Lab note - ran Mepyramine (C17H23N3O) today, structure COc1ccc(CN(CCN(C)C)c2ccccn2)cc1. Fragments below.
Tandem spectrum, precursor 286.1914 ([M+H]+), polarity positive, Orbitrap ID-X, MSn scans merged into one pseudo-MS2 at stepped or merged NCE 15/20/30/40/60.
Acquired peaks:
51.023 7
52.031 4
65.038 5
77.038 11
78.046 45
91.054 15
95.049 11
106.041 4
121.065 100
241.133 43
286.192 10
